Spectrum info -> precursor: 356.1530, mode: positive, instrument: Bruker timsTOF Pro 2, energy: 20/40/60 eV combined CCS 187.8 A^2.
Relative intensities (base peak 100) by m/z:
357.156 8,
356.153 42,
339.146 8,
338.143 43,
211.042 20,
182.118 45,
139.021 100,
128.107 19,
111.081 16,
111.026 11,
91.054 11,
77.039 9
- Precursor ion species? [M+H]+
- What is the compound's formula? C17H25NO5S
- Which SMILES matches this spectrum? Cc1ccc(S(=O)(=O)CCC(=O)NCC2(CO)CCOCC2)cc1
